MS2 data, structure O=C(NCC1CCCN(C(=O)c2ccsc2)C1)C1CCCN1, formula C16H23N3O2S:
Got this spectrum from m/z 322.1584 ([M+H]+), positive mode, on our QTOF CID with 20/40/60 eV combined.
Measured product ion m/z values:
Mass;Relative;ion
70.0656;28;C4H8N+
82.9954;3;C4H3S+
110.9903;63;C5H3OS+
125.1077;3;C7H13N2+
208.0794;22;C11H14NOS+
225.1059;47;C11H17N2OS+
322.1592;100;C16H24N3O2S+
CCS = 171.5
